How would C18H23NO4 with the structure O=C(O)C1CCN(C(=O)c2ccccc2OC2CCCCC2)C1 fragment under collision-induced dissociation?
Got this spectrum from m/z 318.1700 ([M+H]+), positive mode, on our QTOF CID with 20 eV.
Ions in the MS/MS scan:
[116.0710,31] C5H10NO2+, [121.0290,12] C7H5O2+, [203.1075,4] C13H15O2+, [236.0921,100] C12H14NO4+, [318.1704,4] C18H24NO4+
